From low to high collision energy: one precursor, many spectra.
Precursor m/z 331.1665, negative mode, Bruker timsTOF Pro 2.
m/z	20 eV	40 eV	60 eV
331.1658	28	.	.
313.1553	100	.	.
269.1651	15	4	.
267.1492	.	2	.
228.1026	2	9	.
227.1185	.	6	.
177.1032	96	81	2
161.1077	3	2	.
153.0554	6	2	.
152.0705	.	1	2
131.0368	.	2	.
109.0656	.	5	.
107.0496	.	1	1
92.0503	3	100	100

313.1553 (C18H21N2O3-) dominates at low energy and 92.0503 (C6H6N-) at high energy.
adduct	[M-H]-
fragments	313.1553 C18H21N2O3-; 269.1651 C17H21N2O-; 177.1032 C10H13N2O-; 92.0503 C6H6N-
formula	C18H24N2O4
name	1-({[2-(propylcarbamoyl)phenyl]carbamoyl}methyl)cyclopentane-1-carboxylic acid
smiles	c1ccc(NC(=O)CC2(C(=O)O)CCCC2)c(C(=O)NCCC)c1
